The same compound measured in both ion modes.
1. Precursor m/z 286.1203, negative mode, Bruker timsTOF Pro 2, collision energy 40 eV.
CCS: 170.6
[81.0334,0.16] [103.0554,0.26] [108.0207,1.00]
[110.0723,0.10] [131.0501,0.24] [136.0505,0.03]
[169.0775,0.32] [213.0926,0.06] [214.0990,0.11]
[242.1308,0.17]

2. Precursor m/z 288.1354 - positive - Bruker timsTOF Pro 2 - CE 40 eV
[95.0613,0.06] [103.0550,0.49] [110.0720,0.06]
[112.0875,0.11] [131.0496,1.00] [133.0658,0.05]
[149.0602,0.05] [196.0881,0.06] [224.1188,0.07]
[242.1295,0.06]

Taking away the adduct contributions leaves 287.1276 from 286.1203 as [M-H]-; 287.1281 from 288.1354 as [M+H]+.
formula	C15H17N3O3
fragments	from the [M-H]- precursor, 242.1308 C14H16N3O-, 214.0990 C12H12N3O-, 131.0501 C9H7O-, 108.0207 C4H2N3O-, 103.0554 C8H7-
smiles	c1cccc(C(=O)O)c1CCC(=O)Nc1cnn(CC)c1
